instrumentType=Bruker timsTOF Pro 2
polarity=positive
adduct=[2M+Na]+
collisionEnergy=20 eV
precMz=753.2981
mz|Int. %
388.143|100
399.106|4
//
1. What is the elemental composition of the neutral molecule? C21H20FN3O2
2. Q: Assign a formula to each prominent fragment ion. 388.143 C21H20FN3NaO2+
